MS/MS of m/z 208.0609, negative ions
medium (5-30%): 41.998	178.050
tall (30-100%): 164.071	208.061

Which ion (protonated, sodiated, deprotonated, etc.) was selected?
[M-H]-
Neutral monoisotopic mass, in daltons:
209.0688
Write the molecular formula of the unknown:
C10H11NO4
Losses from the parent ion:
CH2O (formaldehyde) to 178.050, CO2 (carbon dioxide) to 164.071
What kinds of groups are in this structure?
carboxylic acid; lactam; furan
Structure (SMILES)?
C1(=O)CC(C(=O)O)CN1Cc1ccco1
Which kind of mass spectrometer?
Orbitrap ID-X
CE:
NCE 20
